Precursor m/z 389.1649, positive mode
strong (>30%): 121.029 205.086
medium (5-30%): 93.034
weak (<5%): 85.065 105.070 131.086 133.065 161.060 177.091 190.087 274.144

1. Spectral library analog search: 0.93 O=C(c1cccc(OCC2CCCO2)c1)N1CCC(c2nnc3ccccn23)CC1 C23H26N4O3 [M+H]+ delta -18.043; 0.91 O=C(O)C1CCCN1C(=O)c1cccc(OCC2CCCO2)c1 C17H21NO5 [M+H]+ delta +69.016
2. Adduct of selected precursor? [M+H]+
3. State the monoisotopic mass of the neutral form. 388.1569
4. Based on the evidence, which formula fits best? C19H24N4O3S
5. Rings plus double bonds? 10
6. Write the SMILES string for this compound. Cc1nsc(N2CCN(C(=O)c3cccc(OCC4CCCO4)c3)CC2)n1
7. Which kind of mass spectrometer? Bruker timsTOF Pro 2
8. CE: 40 eV
9. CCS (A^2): 181.0
